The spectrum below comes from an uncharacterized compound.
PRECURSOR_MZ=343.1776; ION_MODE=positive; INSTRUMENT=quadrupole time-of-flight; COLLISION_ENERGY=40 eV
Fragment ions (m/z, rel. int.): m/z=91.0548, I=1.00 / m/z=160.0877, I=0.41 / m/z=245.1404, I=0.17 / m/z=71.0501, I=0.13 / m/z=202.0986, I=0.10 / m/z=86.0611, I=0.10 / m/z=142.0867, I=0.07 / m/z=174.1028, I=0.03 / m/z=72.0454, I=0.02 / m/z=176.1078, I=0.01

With [M+H]+ as the ion type, we get M = 343.1776 - 1.0073 = 342.1703.
We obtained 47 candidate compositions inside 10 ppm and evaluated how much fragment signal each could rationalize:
C15H23FN4O4 0.0 ppm, 100%
C11H22N10OS +1.3 ppm, 100%
C16H27N2O4P -1.5 ppm, 100%
C17H27ClN2O3 -2.0 ppm, 100%
C18H22N4O3 +3.3 ppm, 100%
Tied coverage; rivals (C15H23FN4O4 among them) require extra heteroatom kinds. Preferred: C18H22N4O3, +3.3 ppm, RDBE 10.
The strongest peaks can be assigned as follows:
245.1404 C13H17N4O+, loss of C5H6O2
202.0986 C11H12N3O+, loss of C7H11NO2
174.1028 C10H12N3+, loss of C8H11NO3
160.0877 C9H10N3+, loss of C9H13NO3
142.0867 C7H12NO2+, loss of C11H11N3O
91.0548 C7H7+, loss of C11H16N4O3; benzyl/tropylium
86.0611 C4H8NO+, loss of C14H15N3O2
71.0501 C4H7O+, loss of C14H16N4O2
We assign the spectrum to 3-(1-benzyl-1H-1,2,4-triazol-3-yl)-4-(oxolane-2-carbonyl)morpholine, formula C18H22N4O3, SMILES O=C(C1CCCO1)N1CCOCC1c1ncn(Cc2ccccc2)n1.
